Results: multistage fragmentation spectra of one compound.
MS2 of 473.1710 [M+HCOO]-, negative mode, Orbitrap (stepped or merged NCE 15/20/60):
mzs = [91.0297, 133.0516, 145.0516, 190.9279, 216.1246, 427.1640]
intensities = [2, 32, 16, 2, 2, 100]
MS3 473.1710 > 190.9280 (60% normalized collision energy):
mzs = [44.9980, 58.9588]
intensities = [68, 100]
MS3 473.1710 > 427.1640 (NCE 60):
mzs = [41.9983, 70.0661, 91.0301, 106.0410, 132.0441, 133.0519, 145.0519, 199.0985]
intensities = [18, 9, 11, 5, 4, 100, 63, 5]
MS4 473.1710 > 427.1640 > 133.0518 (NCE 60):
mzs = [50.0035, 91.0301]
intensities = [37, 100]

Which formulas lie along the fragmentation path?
C22H26ClN6O4- -(CH2O2)-> C21H24ClN6O2- -(C15H19ClN2O2)-> C6H5N4-
Elemental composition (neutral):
C21H25ClN6O2
Molecule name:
capivasertib
Compound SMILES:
NC1(C(=O)NC(CCO)c2ccc(Cl)cc2)CCN(c2ncnc3[nH]ccc23)CC1
